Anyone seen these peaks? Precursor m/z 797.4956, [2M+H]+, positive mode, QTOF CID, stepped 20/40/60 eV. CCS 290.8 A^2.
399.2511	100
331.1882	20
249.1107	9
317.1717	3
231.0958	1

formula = C21H30N6O2
smiles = Cc1c(NC(=O)c2cnn(CC(=O)NC3CCCCC3)c2)cnn1C1CCCC1
